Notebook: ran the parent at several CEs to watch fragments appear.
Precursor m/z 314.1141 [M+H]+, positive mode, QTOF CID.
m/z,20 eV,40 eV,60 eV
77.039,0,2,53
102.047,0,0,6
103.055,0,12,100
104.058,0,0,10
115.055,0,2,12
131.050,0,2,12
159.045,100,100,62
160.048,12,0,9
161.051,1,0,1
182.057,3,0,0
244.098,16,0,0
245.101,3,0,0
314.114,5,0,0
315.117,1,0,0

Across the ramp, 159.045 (C10H7O2+) is the base peak at the low end and 103.055 (C8H7+) at the high end.
{"formula": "C16H15N3O4", "smiles": "Cc1c(C(=O)N2CCOCC2c2ncon2)oc2ccccc12"}
